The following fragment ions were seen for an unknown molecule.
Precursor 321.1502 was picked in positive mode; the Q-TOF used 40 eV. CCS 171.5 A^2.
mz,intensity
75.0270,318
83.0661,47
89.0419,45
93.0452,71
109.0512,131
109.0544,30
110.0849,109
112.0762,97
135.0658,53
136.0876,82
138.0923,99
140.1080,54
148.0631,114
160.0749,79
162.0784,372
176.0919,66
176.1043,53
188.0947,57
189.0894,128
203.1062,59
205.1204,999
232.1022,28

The [M+H]+ assignment implies a neutral mass of 321.1502 - 1.0073 = 320.1429 Da.
41 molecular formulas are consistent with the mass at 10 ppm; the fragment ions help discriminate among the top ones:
C11H21FN6O2S -0.5 ppm, 94%
C12H25N4O2PS -2.1 ppm, 94%
C14H20N6OS +3.1 ppm, 98%
Fragment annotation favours C14H20N6OS, with a +3.1 ppm error and RDBE of 8.
Product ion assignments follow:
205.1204 C9H13N6+, loss of C5H8OS
189.0894 C8H9N6+, loss of C6H12OS
162.0784 C7H8N5+, loss of C7H13NOS
148.0631 C6H6N5+, loss of C8H15NOS
138.0923 C8H12NO+, loss of C6H9N5S
112.0762 C6H10NO+, loss of C8H11N5S
110.0849 C6H10N2+, loss of C8H11N4OS
93.0452 C5H5N2+, loss of C9H16N4OS
75.0270 C3H7S+, loss of C11H14N6O
Give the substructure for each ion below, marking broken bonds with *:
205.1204 *N1CCN(c2cncc3ncnn23)CC1
75.0270 *C(C)SC
Candidate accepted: CSC(C)CC(=O)N1CCN(c2cncc3ncnn23)CC1, C14H20N6OS.
